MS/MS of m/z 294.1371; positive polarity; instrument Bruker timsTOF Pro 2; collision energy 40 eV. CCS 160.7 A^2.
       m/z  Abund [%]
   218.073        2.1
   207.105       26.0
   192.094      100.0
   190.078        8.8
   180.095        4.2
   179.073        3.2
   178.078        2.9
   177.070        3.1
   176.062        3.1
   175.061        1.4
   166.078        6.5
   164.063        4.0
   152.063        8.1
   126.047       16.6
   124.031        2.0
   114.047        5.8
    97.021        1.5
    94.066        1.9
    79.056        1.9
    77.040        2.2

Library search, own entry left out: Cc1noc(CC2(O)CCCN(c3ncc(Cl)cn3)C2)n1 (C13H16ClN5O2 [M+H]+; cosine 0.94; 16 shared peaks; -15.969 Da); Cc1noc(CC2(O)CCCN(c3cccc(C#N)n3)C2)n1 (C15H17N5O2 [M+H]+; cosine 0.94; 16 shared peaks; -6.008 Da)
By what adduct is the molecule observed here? [M+H]+
Formula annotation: C13H16FN5O2
Ion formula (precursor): C13H17FN5O2+
Can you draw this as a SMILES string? Cc1noc(CC2(O)CCCN(c3ncc(F)cn3)C2)n1
